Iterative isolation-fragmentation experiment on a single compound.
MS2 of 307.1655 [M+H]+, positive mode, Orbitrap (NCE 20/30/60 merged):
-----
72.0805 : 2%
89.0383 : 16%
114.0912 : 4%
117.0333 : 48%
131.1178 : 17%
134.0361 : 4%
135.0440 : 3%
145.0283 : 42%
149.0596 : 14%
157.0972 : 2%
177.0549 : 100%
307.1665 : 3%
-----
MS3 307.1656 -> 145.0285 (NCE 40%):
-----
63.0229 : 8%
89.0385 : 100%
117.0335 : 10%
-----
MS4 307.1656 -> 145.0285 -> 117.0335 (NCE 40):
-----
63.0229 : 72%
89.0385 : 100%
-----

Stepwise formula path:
C16H23N2O4+ -(C7H18N2O2)-> C9H5O2+ -(CO)-> C8H5O+
{"formula": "C16H22N2O4", "smiles": "COc1cc(C=CC(=O)NCCCCNC(C)=O)ccc1O"}
